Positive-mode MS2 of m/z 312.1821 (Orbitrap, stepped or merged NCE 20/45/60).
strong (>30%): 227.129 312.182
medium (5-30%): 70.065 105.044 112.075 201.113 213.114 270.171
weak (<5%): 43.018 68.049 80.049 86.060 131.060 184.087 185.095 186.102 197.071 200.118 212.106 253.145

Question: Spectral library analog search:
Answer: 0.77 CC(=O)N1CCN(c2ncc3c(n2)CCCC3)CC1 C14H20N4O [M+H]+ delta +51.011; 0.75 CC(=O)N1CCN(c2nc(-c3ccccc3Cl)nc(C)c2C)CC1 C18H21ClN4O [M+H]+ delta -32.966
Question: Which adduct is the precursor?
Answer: [M+H]+
Question: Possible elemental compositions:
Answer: C17H21N5O (+0.7 ppm), C9H25N7O3S (+2.8 ppm), C15H26N3O2P (-4.6 ppm); 10 CHNOPSFCl formulas within 5 ppm
Question: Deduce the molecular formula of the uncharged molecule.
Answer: C17H21N5O
Question: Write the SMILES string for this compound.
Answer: CC(=O)N1CCN(c2cc(CC)nc(-c3ccncc3)n2)CC1
